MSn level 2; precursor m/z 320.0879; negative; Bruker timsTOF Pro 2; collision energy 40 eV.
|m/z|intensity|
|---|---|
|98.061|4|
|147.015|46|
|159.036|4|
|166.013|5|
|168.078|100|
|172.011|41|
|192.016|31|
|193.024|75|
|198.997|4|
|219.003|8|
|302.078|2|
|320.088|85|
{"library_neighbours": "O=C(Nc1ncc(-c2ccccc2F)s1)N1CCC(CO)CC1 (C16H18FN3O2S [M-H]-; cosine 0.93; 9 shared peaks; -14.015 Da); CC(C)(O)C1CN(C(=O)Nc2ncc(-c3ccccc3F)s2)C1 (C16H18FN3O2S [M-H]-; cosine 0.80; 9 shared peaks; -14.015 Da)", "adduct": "[M-H]-", "neutral_mass": "321.0947", "formula": "C15H16FN3O2S", "fragments": "219.003 C10H4FN2OS-, 193.024 C9H6FN2S-, 192.016 C9H5FN2S-", "smiles": "O=C(Nc1ncc(-c2ccccc2F)s1)N1CCC(O)CC1"}
